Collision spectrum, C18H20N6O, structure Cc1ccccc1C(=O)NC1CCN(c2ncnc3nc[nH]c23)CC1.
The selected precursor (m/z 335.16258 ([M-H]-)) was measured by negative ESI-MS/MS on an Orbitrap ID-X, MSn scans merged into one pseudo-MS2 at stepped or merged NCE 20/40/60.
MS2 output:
41.99816, 14
65.01445, 6
66.00972, 8
90.00976, 17
92.02544, 10
106.02857, 3
107.03637, 22
117.02075, 38
118.02863, 6
119.03638, 19
132.03160, 10
133.03937, 29
134.04711, 77
144.03163, 17
146.04713, 90
160.06226, 2
172.06289, 24
200.09412, 50
335.16247, 100
